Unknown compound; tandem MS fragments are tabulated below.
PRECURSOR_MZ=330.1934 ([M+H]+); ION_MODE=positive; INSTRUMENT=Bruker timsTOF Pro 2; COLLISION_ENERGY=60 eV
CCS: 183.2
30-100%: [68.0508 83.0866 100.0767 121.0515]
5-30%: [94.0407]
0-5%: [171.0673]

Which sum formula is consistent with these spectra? C17H23N5O2
Tentative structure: COC1CC(c2nnc3cnccn23)N(C(=O)C2CCCCC2)C1
